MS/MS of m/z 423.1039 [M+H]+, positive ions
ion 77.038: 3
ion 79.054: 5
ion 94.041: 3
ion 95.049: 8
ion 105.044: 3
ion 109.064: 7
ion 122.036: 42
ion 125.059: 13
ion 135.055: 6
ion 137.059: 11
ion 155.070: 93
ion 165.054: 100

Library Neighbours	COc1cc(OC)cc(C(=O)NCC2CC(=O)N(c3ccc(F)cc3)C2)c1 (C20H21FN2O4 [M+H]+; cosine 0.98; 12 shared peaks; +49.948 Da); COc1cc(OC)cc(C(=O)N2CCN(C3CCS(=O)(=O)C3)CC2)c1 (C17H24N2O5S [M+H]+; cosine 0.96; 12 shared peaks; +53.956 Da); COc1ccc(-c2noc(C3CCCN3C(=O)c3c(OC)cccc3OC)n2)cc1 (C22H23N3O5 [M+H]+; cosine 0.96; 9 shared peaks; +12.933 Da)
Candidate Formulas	C19H22N2O5S2 (-0.9 ppm), C15H21ClF5N2O2P (+4.0 ppm), C12H20ClFN10S2 (-4.8 ppm), C15H23Cl2F3N2O4 (-4.9 ppm); 131 CHNOPSFCl formulas within 5 ppm
Formula	C19H22N2O5S2
Precursor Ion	C19H23N2O5S2+
Rdbe	10
Smiles	COc1cc(OC)cc(C(=O)N2CC3CC2CC3NS(=O)(=O)c2cccs2)c1
Instrument	Orbitrap ID-X
Collision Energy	60% (normalized)
